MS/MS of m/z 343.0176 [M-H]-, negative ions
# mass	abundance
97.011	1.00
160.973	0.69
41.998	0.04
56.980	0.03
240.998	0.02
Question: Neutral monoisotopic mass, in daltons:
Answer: 344.0249
Question: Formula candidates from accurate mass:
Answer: C11H12N4O5S2 (-0.1 ppm), C9H6F2N8O3S (-0.8 ppm), C13H19Cl2FOS2 (+3.0 ppm); 72 CHNOPSFCl formulas within 5 ppm
Question: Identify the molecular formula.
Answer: C11H12N4O5S2
Question: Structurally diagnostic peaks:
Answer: 41.998 = cyanate
Question: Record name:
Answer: 5-{[1-(carbamoylmethyl)-1H-pyrazol-4-yl]sulfamoyl}-3-methylthiophene-2-carboxylic acid
Question: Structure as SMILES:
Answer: Cc1cc(S(=O)(=O)Nc2cnn(CC(N)=O)c2)sc1C(=O)O
Question: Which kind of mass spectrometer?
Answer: Orbitrap ID-X
Question: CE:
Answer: NCE 60
